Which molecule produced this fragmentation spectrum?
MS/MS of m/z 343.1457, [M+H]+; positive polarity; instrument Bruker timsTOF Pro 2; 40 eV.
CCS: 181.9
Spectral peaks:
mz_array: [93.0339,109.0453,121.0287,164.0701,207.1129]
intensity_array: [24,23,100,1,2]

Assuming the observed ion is [M+H]+, M is 343.1457 - 1.0073 = 342.1384 Da.
formula_candidates=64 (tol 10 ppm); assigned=C19H19FN2O3; error=+1.3 ppm; rdbe=11
Product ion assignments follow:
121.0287 C7H5O2+, loss of C12H15FN2O
109.0453 C7H6F+, loss of C12H14N2O3; fluorobenzyl
93.0339 C6H5O+, loss of C13H15FN2O2
Our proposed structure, O=C(Cc1ccc(F)cc1)N1CCN(C(=O)c2cccc(O)c2)CC1, matches the formula C19H19FN2O3.
